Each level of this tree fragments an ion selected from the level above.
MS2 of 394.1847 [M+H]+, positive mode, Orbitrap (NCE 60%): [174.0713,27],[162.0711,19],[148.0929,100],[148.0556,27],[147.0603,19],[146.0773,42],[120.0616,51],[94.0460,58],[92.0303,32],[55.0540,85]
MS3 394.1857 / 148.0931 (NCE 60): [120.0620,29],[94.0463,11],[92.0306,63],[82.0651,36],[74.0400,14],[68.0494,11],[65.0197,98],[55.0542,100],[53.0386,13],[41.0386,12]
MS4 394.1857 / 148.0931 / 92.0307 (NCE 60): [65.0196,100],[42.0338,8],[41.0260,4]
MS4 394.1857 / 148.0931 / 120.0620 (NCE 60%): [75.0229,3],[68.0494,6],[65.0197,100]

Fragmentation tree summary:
C19H23F3N5O+, minus C12H11FN4O gives C7H12F2N+, minus C4H8 gives C3H4F2N+
C19H23F3N5O+, minus C12H11FN4O gives C7H12F2N+, minus C2H4 gives C5H8F2N+
Write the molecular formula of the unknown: C19H22F3N5O. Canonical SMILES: O=C(NC1CCN(CC(F)F)CC1)c1nnn(-c2ccc(F)cc2)c1C1CC1.
